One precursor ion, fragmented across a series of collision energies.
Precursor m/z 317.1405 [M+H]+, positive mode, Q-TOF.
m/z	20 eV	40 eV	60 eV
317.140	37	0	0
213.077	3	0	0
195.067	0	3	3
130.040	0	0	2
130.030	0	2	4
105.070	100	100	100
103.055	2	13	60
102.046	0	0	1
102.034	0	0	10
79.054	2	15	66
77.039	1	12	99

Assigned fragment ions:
105.070 C8H9+; 103.055 C8H7+; 102.034 C7H4N+; 79.054 C6H7+; 77.039 C6H5+
Composition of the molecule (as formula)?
C19H16N4O
Canonical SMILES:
N#Cc1ccc(C(=O)Nc2ccnn2CCc2ccccc2)cc1
